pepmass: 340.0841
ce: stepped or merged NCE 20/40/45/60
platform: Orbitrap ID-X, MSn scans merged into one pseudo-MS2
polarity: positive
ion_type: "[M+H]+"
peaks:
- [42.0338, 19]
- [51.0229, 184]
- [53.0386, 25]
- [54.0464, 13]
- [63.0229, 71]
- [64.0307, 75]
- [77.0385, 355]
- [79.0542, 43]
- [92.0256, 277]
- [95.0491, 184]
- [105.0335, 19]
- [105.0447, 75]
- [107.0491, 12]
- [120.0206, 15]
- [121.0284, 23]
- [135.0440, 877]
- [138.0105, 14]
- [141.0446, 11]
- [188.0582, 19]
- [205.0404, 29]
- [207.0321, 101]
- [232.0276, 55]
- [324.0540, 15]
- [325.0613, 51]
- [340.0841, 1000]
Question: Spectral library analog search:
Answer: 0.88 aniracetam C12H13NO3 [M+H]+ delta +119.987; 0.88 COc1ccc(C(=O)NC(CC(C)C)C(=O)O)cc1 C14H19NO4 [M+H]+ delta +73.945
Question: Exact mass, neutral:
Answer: 339.0775
Question: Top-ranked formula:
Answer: C18H14ClN3O2
Question: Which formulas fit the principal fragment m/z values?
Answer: 135.0440 C8H7O2+; 95.0491 C6H7O+; 77.0385 C6H5+
Question: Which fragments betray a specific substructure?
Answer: 135.0440 = methylenedioxybenzyl or methoxybenzoyl; 77.0385 = phenyl
Question: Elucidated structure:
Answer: c1cc(Cl)ccc1-c1ncc(NC(=O)c2ccccc2OC)cn1
Question: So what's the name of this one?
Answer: N-[2-(4-chlorophenyl)pyrimidin-5-yl]-2-methoxybenzamide
